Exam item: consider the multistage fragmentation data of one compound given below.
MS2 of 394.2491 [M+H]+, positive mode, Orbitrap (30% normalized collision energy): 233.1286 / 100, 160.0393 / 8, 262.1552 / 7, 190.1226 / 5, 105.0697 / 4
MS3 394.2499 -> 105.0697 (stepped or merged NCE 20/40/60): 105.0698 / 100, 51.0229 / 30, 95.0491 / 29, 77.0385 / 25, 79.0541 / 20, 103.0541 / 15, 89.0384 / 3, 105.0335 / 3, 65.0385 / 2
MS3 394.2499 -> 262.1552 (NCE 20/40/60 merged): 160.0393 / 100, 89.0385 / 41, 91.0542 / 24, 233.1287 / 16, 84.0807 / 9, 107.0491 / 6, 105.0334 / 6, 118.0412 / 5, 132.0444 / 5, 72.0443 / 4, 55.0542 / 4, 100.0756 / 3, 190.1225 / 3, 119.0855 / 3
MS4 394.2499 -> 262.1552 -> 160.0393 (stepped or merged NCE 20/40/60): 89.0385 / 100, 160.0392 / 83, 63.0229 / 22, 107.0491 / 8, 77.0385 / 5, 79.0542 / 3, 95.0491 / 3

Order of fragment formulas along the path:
C24H32N3O2+ -(C10H12)-> C14H20N3O2+ -(C5H14N2)-> C9H6NO2+
Question: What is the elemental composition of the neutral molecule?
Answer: C24H31N3O2
Question: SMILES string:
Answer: CC1(C)CN(C(=O)NCc2ccc(C(=O)N(CC)CC)cc2)C1c1ccccc1
Question: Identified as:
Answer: N-{[4-(diethylcarbamoyl)phenyl]methyl}-3,3-dimethyl-2-phenylazetidine-1-carboxamide
